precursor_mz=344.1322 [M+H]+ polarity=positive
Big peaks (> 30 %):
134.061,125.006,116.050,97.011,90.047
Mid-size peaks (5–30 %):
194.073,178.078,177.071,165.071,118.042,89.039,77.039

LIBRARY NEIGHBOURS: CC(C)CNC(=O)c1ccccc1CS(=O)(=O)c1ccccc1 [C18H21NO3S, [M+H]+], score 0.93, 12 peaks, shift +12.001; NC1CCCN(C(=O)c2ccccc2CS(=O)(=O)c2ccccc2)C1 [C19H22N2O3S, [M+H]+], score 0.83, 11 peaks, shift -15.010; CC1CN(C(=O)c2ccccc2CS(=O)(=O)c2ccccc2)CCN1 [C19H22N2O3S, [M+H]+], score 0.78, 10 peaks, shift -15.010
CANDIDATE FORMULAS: C19H21NO3S (+2.1 ppm), C20H14FN5 (+4.7 ppm), C9H19F6N5S (-4.7 ppm), C13H26ClNO5S (+8.5 ppm), C15H25Cl2F2NO (-9.3 ppm); 63 CHNOPSFCl formulas within 10 ppm
FORMULA: C19H21NO3S
SMILES: O=S(=O)(Cc1ccccc1C(=O)NC1CCCC1)c1ccccc1
INSTRUMENT: Bruker timsTOF Pro 2
COLLISION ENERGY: 60 eV
CCS: 179.4
